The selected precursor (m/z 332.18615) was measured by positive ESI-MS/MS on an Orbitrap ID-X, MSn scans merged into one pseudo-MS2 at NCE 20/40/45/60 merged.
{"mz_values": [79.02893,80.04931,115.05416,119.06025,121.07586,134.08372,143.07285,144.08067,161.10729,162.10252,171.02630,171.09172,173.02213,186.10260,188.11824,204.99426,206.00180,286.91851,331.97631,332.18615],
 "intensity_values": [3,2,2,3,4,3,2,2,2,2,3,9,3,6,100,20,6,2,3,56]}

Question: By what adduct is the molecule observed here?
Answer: [M+H]+
Question: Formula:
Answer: C20H21N5
Question: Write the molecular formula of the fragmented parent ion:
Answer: C20H22N5+
Question: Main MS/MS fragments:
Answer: 188.11824 C11H14N3+, 186.10260 C11H12N3+, 171.09172 C11H11N2+, 121.07586 C7H9N2+, 119.06025 C7H7N2+
Question: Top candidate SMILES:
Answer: c1ccc2c(N3CCN(c4ccc(C5CC5)nn4)CC3)ccnc2c1
Question: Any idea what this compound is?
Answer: 4-[4-(6-Cyclopropylpyridazin-3-yl)piperazin-1-yl]quinoline
